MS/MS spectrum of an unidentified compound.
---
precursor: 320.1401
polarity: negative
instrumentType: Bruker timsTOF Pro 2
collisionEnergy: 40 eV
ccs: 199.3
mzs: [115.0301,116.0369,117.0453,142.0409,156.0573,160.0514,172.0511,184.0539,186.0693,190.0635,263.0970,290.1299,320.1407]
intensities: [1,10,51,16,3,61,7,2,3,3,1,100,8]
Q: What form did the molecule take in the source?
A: [M-H]-
Q: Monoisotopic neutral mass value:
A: 321.1477
Q: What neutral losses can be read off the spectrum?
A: CH2O (formaldehyde) to 290.1299
Q: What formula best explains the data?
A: C19H19N3O2
Q: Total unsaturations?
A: 12
Q: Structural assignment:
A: O=C(c1cccc2[nH]c(CO)nc12)N1CCC(c2ccccc2)C1
